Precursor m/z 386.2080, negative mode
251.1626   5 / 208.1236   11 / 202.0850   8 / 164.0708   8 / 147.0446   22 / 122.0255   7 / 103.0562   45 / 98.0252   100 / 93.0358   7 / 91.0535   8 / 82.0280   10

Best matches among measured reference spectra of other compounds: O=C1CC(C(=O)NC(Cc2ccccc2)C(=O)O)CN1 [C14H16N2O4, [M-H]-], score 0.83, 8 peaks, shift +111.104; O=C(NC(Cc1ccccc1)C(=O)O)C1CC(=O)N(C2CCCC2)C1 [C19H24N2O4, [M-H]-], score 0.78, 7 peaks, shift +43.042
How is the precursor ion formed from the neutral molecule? [M-H]-
Formulas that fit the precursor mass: C21H29N3O4 (-1.4 ppm), C12H28F3N9S (+3.2 ppm), C15H35Cl2N5O2 (-3.9 ppm), C14H29ClF3N7 (+7.2 ppm), C13H34ClN7O2S (-7.9 ppm); 55 CHNOPSFCl formulas within 10 ppm
Composition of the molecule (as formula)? C21H29N3O4
Molecular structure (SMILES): CCN1CCCC1CN1CC(C(=O)NC(Cc2ccccc2)C(=O)O)CC1=O
Which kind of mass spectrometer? Bruker timsTOF Pro 2
CE: 60 eV
Collision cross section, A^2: 201.9
